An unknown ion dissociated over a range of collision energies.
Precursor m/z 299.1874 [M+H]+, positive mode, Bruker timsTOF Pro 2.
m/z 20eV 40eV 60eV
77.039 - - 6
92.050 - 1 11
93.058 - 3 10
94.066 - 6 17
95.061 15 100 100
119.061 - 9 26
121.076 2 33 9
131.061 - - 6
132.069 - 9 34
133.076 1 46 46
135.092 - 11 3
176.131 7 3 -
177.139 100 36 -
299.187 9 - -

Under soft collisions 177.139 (C11H17N2+) leads; under hard collisions 95.061 (C5H7N2+) leads.
fragments: 177.139 C11H17N2+; 135.092 C8H11N2+; 133.076 C8H9N2+; 132.069 C8H8N2+; 121.076 C7H9N2+; 119.061 C7H7N2+; 95.061 C5H7N2+; 94.066 C6H8N+
formula: C17H22N4O
name: 2-(1-methyl-1H-pyrazol-4-yl)-1-[3-(propan-2-yl)-1,2,3,4-tetrahydroquinoxalin-1-yl]ethan-1-one
smiles: CC(C)C1CN(C(=O)Cc2cnn(C)c2)c2ccccc2N1
